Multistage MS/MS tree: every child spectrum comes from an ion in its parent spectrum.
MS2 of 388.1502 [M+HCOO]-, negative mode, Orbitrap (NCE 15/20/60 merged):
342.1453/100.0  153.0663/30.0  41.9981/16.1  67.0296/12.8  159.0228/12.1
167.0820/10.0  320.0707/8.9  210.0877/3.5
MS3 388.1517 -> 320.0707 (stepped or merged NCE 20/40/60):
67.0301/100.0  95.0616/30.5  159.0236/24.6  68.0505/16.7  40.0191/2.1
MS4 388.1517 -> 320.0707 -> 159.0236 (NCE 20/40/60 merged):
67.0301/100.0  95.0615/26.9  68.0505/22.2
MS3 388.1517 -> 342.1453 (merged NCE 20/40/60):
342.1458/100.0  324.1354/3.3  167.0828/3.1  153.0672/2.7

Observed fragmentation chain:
C19H22N3O6- -(CH2O2)-> C18H20N3O4-
Assigned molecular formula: C18H21N3O4. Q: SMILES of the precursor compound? O=C(CN1C(=O)NC2(CCCC2)C1=O)NC1c2ccccc2CC1O.
